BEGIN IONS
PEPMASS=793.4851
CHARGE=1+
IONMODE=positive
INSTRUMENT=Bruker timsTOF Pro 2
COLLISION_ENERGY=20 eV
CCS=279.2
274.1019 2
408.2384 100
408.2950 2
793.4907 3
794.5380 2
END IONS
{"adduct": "[2M+Na]+", "formula": "C21H31N5O2", "precursor_ion": "C42H62N10NaO4+"}
